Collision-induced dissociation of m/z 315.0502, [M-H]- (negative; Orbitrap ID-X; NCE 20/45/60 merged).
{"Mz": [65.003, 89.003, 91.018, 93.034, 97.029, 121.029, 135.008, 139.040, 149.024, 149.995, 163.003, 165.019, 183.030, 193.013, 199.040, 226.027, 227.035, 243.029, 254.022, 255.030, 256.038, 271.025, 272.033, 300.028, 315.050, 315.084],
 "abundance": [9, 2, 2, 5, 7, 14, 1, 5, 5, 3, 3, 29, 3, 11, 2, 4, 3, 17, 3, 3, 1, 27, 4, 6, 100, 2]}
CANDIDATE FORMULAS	C16H12O7 (-2.6 ppm), C12H17ClN4S2 (-2.7 ppm), C12H8F4N4O2 (-2.7 ppm), C12H14ClFN4OS (+4.4 ppm); 42 CHNOPSFCl formulas within 5 ppm
FORMULA	C16H12O7
NP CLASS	Shikimates and Phenylpropanoids; Flavonoids
SMILES	COc1cc(O)cc2oc(-c3ccc(O)c(O)c3)c(O)c(=O)c12
NAME	Azaleatin
REPORTED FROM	Rhododendron luteum, Rhododendron dauricum, Carya illinoinensis and others
